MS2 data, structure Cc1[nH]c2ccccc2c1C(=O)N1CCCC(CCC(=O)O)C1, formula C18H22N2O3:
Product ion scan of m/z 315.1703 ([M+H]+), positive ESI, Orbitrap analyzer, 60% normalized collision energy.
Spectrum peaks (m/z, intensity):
55.0540:3 67.0540:13 70.0649:2 79.0540:4 81.0697:9 93.0697:4 95.0853:21 96.0806:38 103.0540:3 123.0803:4 130.0651:19 138.0914:7 140.1070:7 158.0601:100
